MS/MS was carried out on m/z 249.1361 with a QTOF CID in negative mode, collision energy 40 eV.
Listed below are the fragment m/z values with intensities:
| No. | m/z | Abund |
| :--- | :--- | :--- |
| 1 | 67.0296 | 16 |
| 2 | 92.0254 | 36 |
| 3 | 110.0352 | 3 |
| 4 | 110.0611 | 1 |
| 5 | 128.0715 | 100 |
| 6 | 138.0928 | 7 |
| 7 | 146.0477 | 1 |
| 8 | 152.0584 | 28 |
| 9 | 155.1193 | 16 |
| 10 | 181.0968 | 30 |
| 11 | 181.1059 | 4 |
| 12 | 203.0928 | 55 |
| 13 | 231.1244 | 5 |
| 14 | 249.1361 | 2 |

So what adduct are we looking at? [M-H]-
Best-fit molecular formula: C12H18N4O2
Candidate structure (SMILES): CCNC(=O)C1(NC(=O)c2cc[nH]n2)CCCC1
